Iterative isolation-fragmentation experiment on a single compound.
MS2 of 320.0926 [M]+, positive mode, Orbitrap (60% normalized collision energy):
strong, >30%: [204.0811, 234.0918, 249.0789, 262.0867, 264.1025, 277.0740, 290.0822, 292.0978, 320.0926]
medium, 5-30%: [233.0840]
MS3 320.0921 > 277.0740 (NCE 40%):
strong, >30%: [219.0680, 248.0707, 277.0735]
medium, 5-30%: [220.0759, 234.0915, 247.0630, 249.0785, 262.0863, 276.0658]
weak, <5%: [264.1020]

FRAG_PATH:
C19H14NO4+ -(C2H3O)-> C17H11NO3+
- What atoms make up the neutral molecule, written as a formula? C19H14NO4+
- To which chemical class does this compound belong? Alkaloids and derivatives > Protoberberine alkaloids and derivatives
- How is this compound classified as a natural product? Alkaloids / Tyrosine alkaloids
- Structure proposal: c1c2c(cc3c1OCO3)-c1cc3ccc4c(c3c[n+]1CC2)OCO4
- Record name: Coptisine
- Producer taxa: Fumaria capreolata, Coptis japonica, Chelidonium majus, Coptis chinensis, among others
